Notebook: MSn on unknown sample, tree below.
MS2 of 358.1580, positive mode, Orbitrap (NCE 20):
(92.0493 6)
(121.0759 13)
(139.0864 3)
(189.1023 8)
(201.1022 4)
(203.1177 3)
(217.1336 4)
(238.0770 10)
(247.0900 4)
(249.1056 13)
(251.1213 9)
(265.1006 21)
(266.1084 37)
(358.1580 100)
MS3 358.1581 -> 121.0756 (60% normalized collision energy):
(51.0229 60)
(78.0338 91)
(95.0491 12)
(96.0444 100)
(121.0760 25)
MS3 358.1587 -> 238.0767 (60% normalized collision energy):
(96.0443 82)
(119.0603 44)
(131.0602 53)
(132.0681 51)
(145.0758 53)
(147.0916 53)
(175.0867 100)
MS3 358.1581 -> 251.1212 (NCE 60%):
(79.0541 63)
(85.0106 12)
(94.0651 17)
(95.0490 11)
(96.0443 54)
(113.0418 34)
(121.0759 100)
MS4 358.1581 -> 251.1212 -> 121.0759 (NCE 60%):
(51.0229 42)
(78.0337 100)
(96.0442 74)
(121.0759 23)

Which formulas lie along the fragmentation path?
C19H24N3O2S+ -(C12H15NO2S)-> C7H9N2+
C19H24N3O2S+ -(C8H10N)-> C11H14N2O2S+
C19H24N3O2S+ -(C6H5NO)-> C13H19N2OS+ -(C6H10OS)-> C7H9N2+
Which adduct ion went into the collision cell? [M+H]+
What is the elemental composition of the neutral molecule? C19H23N3O2S
Please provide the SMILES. O=S1(=Nc2ccccc2)CCC2(CC1)CN(c1ccccn1)CCO2
